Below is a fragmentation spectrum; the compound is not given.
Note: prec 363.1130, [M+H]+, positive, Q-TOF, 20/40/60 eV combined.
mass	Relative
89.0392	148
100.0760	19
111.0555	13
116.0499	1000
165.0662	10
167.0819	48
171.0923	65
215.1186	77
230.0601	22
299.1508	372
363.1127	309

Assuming [M+H]+, what neutral mass results? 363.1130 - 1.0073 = 362.1057 Da.
Exam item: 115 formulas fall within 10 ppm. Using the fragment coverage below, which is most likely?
C24H14N2O2 +0.5 ppm, 79%
C13H19FN4O5S -0.8 ppm, 100%
C14H23N2O5PS -2.2 ppm, 100%
C16H18N4O4S +2.3 ppm, 99%
C15H23ClN2O4S -2.7 ppm, 92%
Fragment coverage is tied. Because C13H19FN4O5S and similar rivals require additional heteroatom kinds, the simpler C16H18N4O4S is chosen (+2.3 ppm; RDBE 10).
Given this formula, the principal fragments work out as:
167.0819 C8H11N2O2+, loss of C8H8N2O2S
116.0499 C8H6N+, loss of C8H13N3O4S
89.0392 C7H5+, loss of C9H14N4O4S
Possible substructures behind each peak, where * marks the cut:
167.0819 *CC1CCC(c2nc(C)no2)O1
116.0499 *Cc1cccc(C#N)c1
89.0392 *Cc1cccc(*)c1
What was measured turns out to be Cc1noc(C2CCC(CNS(=O)(=O)Cc3cccc(C#N)c3)O2)n1, i.e. C16H18N4O4S.
